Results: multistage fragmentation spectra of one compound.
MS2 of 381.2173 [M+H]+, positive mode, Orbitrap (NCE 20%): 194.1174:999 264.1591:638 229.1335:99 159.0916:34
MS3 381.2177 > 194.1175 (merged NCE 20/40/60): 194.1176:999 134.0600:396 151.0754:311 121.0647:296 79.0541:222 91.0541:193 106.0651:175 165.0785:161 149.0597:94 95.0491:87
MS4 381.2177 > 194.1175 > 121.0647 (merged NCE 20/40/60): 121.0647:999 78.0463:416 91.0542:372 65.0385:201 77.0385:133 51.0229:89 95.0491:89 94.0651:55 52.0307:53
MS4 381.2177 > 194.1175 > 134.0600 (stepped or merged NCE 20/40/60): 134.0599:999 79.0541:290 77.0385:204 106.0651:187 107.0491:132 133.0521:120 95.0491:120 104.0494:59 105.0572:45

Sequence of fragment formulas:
C23H29N2O3+ -(C12H13NO)-> C11H16NO2+ -(C3H7NO)-> C8H9O+
C23H29N2O3+ -(C12H13NO)-> C11H16NO2+ -(C3H8O)-> C8H8NO+
1. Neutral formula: C23H28N2O3
2. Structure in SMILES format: CCOc1ccc(C(CNC(=O)C(C)C)c2c[nH]c3ccccc23)cc1OC
